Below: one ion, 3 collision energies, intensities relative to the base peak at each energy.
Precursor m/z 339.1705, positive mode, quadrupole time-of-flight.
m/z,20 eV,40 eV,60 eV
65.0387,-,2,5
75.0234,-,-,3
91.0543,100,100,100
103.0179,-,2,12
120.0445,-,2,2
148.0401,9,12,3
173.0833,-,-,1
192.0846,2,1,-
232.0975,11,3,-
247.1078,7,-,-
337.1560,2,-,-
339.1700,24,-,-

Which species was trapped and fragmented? [M+H]+
Fragment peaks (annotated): 232.0975 C13H14NO3+, 148.0401 C8H6NO2+, 103.0179 C7H3O+, 91.0543 C7H7+
Formula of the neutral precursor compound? C20H22N2O3
Elucidated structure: NC(=O)c1ccc(C(=O)N2CCC(COCc3ccccc3)C2)cc1
